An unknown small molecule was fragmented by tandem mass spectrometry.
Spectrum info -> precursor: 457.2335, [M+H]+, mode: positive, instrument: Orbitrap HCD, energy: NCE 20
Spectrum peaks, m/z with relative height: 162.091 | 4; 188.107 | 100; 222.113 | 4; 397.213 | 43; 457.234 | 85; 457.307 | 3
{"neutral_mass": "456.2260", "precursor_ion": "C25H33N2O6+", "fragments": "397.213 C23H29N2O4+, 222.113 C12H16NO3+, 188.107 C12H14NO+, 162.091 C10H12NO+", "neutral_losses": "C2H4O2 (acetic acid) to 397.213", "formula": "C25H32N2O6", "rdbe": "11", "class": "Plumeran-type alkaloids", "groups": "ester; alcohol; methoxy; tertiary amine; aniline nitrogen; benzene ring; pyrrolidine", "smiles": "CCC12C=CCN3CCC4(c5ccc(OC)cc5N(C)C4C(O)(C(=O)OC)C1OC(C)=O)C32", "name": "Vindoline"}
